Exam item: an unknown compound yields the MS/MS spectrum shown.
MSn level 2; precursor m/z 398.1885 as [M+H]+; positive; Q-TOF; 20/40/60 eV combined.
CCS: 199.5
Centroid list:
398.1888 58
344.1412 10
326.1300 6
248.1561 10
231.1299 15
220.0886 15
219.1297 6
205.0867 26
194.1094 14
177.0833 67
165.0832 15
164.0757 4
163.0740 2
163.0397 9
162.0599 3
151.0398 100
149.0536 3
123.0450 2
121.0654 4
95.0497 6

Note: [M+H]+ assumed; M = 398.1885 - 1.0073 = 397.1812 Da.
Elemental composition C22H24FN3O3 (+2.7 ppm, RDBE 12), picked from 86 formulas within 10 ppm.
Main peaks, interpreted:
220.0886 C11H11FN3O+, loss of C11H14O2
205.0867 C12H13O3+, loss of C10H12FN3
177.0833 C10H10FN2+, loss of C12H15NO3
165.0832 C9H10FN2+, loss of C13H15NO3
151.0398 C8H7O3+, loss of C14H18FN3
Interpreted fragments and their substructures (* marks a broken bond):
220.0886 *C(=O)NCCc1nc2c(F)cccc2n1C
205.0867 *C(=O)c1ccc(OC)cc1OCC1CC1
177.0833 *CCc1nc2c(F)cccc2n1C
165.0832 *Cc1nc2c(F)cccc2n1C
Everything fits COc1ccc(C(=O)NCCc2nc3c(F)cccc3n2C)c(OCC2CC2)c1, a C22H24FN3O3 molecule.
